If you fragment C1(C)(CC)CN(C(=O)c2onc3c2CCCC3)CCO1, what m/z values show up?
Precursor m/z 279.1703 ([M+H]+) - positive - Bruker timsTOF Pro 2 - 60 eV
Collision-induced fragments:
- STRONG [30-100%]: 80.014 150.056 94.066
- MEDIUM [5-30%]: 77.039 98.097 80.050 93.057 96.081
- WEAK [0-5%]: 122.060 81.034 79.055 82.067 177.069 119.073 106.065 124.040 121.077 160.098 136.075 104.050
